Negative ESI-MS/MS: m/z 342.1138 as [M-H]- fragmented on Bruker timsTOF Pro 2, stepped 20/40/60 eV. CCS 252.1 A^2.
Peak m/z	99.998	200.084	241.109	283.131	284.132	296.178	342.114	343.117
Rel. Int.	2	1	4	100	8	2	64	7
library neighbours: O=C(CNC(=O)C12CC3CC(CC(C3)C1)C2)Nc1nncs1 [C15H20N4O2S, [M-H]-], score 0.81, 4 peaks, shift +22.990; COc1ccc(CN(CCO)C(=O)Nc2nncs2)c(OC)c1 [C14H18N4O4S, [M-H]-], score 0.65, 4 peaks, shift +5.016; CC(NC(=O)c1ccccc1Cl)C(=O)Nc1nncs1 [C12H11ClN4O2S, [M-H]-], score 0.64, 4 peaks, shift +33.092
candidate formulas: C15H17N7OS (-1.3 ppm), C12H23FNO7P (+4.3 ppm), C12H18ClF4N5 (+7.0 ppm), C12H20F3N3O3S (+9.7 ppm); 69 CHNOPSFCl formulas within 10 ppm
formula: C15H17N7OS
smiles: Cc1cc(C)nc(-n2nc(C)c(CC(=O)Nc3nncs3)c2C)n1
name: 2-[1-(4,6-dimethylpyrimidin-2-yl)-3,5-dimethyl-1H-pyrazol-4-yl]-N-(1,3,4-thiadiazol-2-yl)acetamide
